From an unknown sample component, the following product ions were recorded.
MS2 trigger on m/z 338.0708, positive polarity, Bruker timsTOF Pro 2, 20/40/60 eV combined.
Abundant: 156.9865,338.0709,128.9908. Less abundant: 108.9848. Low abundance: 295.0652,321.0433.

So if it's [M+H]+, the molecule itself is 338.0708 - 1.0073 = 337.0635 Da.
formula_candidates=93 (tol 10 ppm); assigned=C15H13ClFN3O3; error=+1.7 ppm; rdbe=10
Annotated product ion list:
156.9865 C7H3ClFO+, loss of C8H11N3O2
128.9908 C6H3ClF+, loss of C9H11N3O3
Give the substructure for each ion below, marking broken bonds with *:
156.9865 *C(=O)c1cc(F)ccc1Cl
128.9908 *c1cc(F)ccc1Cl
Taken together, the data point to O=C(c1cc(F)ccc1Cl)N1CCC(c2cc(=O)[nH]c(=O)[nH]2)C1 (C15H13ClFN3O3).
